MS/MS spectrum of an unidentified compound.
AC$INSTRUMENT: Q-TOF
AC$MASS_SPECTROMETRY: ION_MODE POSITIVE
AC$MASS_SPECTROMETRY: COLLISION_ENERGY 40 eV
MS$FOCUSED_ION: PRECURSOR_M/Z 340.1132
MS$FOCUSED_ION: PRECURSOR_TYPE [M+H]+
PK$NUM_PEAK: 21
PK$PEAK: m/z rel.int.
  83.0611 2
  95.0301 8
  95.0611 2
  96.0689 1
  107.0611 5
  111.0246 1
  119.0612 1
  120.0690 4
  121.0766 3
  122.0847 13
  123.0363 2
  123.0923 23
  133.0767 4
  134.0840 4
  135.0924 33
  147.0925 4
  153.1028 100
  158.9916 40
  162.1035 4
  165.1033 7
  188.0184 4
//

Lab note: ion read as [M+H]+, so M = 340.1132 - 1.0073 = 339.1059 Da.
Taking C15H18FN3O3S from the 75 candidates at 10 ppm (+1.9 ppm error, RDBE 8).
Main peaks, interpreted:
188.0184 C7H7FNO2S+, loss of C8H12N2O
158.9916 C6H4FO2S+, loss of C9H15N3O
153.1028 C8H13N2O+, loss of C7H6FNO2S
134.0840 C8H10N2+, loss of C7H9FNO3S
95.0301 C6H4F+, loss of C9H15N3O3S
Conclusion: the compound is Cn1ccnc1C1OCCC1CNS(=O)(=O)c1ccccc1F, formula C15H18FN3O3S.
Record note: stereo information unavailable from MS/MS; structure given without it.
